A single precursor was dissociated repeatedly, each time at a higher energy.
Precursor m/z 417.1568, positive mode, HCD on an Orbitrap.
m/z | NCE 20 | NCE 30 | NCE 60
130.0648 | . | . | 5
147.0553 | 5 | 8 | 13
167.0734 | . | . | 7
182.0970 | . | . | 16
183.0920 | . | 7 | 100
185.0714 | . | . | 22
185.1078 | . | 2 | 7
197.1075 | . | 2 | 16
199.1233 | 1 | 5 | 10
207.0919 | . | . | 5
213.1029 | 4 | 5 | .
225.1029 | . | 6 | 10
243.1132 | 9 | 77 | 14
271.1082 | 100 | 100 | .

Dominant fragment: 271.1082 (C15H15N2O3+) at low energy, 183.0920 (C12H11N2+) at high energy.
{"adduct": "[M+H-H2O]+", "fragments": "271.1082 C15H15N2O3+, 243.1132 C14H15N2O2+, 225.1029 C14H13N2O+, 197.1075 C13H13N2+, 185.0714 C11H9N2O+, 183.0920 C12H11N2+, 182.0970 C13H12N+, 147.0553 C8H7N2O+", "formula": "C23H22N4O5", "smiles": "CC1(C)NC2N(C1=O)c1ccccc1C2(O)CC(C(=O)O)n1cnc2ccccc2c1=O", "name": "Tryptoquivaline Q"}
